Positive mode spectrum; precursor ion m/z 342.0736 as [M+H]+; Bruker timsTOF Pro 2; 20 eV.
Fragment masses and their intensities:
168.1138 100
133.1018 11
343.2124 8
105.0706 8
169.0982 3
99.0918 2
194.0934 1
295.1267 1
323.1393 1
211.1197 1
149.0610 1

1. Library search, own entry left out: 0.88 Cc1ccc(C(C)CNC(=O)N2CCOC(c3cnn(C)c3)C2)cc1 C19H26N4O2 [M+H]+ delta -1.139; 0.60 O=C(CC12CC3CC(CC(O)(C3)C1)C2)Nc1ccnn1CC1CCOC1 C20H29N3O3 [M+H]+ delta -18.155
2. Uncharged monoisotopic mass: 341.0657
3. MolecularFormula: C11H14F3N3O4S
4. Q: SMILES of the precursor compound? O=S(=O)(NC1CCC(C(=O)O)C1)c1cn(C)nc1C(F)(F)F
